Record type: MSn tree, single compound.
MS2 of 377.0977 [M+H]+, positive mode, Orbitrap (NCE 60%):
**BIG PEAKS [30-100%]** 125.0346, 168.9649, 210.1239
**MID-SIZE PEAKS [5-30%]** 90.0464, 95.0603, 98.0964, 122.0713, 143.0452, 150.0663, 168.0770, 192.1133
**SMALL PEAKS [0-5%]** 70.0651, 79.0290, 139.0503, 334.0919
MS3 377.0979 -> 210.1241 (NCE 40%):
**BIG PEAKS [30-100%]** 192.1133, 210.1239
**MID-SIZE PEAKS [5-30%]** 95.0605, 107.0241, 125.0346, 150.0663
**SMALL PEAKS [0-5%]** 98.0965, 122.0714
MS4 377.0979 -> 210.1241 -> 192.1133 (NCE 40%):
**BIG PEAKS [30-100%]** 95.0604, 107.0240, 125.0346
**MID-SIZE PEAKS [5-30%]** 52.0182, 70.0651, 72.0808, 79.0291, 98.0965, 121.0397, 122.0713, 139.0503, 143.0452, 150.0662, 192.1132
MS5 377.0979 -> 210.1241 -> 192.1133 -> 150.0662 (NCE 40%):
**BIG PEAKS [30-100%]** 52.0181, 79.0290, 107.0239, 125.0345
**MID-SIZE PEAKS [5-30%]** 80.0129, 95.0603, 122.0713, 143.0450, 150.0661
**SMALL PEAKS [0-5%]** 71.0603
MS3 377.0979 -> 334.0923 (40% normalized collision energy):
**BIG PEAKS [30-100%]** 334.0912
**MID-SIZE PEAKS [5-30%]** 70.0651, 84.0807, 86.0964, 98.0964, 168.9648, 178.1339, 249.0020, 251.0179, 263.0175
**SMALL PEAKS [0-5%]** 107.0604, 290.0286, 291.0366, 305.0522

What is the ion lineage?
C17H22BrN4O+ -(CHNO)-> C16H21BrN3+
Which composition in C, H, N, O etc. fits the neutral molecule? C17H21BrN4O. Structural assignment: CCCN1CCn2cc(C(=O)NCc3ccc(Br)cc3)nc2C1. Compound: N-[(4-BROMOPHENYL)METHYL]-7-PROPYL-5H,6H,7H,8H-IMIDAZO[1,2-A]PYRAZINE-2-CARBOXAMIDE.
